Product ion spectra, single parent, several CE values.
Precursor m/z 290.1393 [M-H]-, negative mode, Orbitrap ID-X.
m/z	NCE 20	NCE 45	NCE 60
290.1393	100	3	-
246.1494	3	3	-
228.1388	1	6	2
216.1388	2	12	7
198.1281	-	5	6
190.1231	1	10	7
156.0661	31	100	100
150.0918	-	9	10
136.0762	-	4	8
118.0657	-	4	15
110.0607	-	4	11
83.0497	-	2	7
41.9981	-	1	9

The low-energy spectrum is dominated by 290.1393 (C16H20NO4-), the high-energy spectrum by 156.0661 (C7H10NO3-).
1. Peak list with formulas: 216.1388 C14H18NO-; 190.1231 C12H16NO-; 156.0661 C7H10NO3-; 118.0657 C8H8N-; 110.0607 C6H8NO-
2. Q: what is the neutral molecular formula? C16H21NO4
3. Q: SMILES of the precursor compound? O=C(O)C1CC2OCCC2N1C(=O)C1CC2C=CC1CC2
